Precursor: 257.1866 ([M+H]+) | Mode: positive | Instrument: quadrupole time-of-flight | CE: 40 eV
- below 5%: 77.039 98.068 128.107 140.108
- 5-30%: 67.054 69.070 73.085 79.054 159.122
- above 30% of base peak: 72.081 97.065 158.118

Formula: C13H24N2O3
Smiles: C12(CCOCC1)CN(C(=O)C(N)CCC)CCO2
